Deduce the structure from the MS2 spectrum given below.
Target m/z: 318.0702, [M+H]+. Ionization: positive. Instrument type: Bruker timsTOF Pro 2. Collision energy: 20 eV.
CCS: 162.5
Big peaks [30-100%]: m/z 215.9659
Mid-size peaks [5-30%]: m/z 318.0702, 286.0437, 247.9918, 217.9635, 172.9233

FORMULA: C13H20BrNO3
SMILES: O(C)CCN(C(=O)c1coc(Br)c1)C(CC)CC
